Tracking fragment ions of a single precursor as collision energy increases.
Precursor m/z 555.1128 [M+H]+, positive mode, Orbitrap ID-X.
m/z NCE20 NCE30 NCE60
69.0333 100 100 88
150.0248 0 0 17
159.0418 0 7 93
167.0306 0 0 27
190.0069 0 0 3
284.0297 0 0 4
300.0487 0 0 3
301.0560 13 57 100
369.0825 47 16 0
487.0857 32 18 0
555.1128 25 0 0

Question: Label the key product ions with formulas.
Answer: 487.0857 C23H15F4N4O2S+; 167.0306 C9H5F2O+; 159.0418 C8H6F3+; 69.0333 C4H5O+
Question: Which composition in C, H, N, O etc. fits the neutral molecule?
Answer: C27H18F4N4O3S
Question: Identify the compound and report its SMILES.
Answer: N#Cc1c(Oc2ccc(F)c(NC(=O)Cc3cccc(C(F)(F)F)c3)c2)ccc2nc(NC(=O)C3CC3)sc12
